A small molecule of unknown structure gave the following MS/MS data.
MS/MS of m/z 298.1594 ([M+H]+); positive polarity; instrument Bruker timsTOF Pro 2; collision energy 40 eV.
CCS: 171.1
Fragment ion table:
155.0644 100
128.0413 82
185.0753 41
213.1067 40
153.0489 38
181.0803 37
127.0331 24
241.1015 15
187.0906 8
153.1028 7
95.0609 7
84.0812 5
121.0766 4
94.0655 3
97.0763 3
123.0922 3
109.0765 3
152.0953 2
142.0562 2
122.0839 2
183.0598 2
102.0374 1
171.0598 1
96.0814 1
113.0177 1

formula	C14H23N3O2S
groups	amide; methoxy; thioether; imidazole
smiles	COCCn1c(SC(C)C(=O)NC2CC2)nc(C)c1C
